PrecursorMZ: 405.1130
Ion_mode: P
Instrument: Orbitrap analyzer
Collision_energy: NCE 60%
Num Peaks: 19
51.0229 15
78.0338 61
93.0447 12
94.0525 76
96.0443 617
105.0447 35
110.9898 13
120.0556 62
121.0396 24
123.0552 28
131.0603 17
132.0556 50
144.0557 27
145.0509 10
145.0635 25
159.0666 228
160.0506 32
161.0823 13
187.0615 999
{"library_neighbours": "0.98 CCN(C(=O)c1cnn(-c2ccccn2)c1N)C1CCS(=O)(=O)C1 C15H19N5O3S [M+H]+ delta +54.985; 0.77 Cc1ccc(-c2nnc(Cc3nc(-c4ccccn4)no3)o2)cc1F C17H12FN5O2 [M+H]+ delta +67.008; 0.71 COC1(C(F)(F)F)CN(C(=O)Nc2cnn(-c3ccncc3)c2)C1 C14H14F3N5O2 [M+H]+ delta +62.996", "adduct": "[M+H]+", "neutral_mass": "404.1055", "formula": "C20H16N6O2S", "smiles": "Nc1c(C(=O)Nc2cccc(NC(=O)c3cccs3)c2)cnn1-c1ccccn1"}
